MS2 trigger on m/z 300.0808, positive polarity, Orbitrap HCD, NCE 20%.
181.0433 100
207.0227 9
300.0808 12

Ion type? [M+H]+. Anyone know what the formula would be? C15H13N3O2S. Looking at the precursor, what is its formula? C15H14N3O2S+. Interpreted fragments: 207.0227 C9H7N2O2S+, 181.0433 C8H9N2OS+. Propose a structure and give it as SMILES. s1c(NC(=O)Nc2ccccc2)nc2ccc(OC)cc12. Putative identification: Frentizole.
